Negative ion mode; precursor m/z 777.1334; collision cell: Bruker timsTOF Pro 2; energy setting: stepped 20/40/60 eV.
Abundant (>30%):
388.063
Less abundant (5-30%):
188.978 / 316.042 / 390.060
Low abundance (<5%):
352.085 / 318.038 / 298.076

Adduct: [2M-H]-
Formula: C16H20ClNO6S
Smiles: CS(=O)(=O)c1ccc(Cl)c(C(=O)N(CCC(=O)O)C2CCOCC2)c1
